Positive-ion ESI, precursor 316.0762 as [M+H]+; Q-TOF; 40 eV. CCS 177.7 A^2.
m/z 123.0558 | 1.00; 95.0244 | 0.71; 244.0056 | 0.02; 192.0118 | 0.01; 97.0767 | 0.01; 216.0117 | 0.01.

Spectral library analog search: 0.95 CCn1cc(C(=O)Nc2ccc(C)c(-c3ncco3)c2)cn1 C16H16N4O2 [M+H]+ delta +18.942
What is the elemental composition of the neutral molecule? C15H13N3O3S
Give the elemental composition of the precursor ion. C15H14N3O3S+
Proposed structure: CCn1cc(C(=O)Nc2ccc3sc(C(=O)O)cc3c2)cn1
So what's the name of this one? 5-(1-ethyl-1H-pyrazole-4-amido)-1-benzothiophene-2-carboxylic acid
